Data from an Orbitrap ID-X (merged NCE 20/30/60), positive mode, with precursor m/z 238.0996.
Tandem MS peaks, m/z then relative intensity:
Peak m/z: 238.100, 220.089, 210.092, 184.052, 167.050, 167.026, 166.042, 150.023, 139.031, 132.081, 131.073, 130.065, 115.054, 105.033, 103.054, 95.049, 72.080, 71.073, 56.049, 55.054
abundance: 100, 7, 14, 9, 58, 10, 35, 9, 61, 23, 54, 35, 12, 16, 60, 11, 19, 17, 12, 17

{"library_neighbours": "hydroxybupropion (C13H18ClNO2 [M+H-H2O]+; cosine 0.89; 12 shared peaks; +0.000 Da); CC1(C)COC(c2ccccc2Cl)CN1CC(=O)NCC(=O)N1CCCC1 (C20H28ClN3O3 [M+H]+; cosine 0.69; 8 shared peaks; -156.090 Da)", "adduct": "[M+H-H2O]+", "formula": "C13H18ClNO2", "precursor_ion": "C13H17ClNO+", "smiles": "CC1NC(C)(C)COC1(O)c1cccc(Cl)c1", "name": "Radafaxine"}
